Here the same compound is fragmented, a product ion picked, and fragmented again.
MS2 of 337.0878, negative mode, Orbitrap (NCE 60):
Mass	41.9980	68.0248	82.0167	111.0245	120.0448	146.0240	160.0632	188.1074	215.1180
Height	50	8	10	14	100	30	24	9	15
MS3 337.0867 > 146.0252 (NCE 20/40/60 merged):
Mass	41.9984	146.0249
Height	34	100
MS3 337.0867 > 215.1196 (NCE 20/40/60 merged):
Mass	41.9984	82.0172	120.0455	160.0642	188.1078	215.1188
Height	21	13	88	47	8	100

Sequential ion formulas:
C15H15ClFN4O2- -(C7H11ClFN3)-> C8H4NO2-
adduct: [M+Cl]-
formula: C15H15FN4O2
smiles: O=C(COc1ccc(F)cc1)NC1CN(c2cnccn2)C1
name: 2-(4-fluorophenoxy)-N-[1-(pyrazin-2-yl)azetidin-3-yl]acetamide
